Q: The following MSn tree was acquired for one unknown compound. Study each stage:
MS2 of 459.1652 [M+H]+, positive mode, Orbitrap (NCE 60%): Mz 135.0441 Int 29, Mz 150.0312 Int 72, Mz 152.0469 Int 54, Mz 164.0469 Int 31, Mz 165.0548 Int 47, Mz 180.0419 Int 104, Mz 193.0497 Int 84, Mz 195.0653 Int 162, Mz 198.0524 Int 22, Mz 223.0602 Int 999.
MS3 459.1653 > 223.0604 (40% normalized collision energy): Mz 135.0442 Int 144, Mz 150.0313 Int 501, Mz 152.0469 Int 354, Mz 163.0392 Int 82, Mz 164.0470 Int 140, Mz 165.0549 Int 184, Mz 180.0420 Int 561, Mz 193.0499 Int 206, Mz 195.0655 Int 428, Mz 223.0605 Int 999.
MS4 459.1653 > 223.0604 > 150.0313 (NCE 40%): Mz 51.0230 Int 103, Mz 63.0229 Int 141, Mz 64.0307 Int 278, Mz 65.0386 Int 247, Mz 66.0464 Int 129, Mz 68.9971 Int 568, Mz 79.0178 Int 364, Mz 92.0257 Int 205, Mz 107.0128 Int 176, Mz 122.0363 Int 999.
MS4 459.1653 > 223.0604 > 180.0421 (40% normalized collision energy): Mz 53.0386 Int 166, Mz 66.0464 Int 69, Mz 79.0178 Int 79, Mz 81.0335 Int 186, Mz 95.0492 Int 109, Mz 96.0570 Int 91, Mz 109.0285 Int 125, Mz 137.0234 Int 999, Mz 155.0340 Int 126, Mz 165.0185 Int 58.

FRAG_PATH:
C24H27O9+ -(C13H16O4)-> C11H11O5+ -(C3H5O2)-> C8H6O3+
C24H27O9+ -(C13H16O4)-> C11H11O5+ -(C2H3O)-> C9H8O4+
formula: C24H26O9
class: Benzophenones
smiles: COC(=O)c1cc(OC)cc(OC)c1C(=O)c1c(OC)cc2c(c1O)C1CCCC(C)(O2)O1
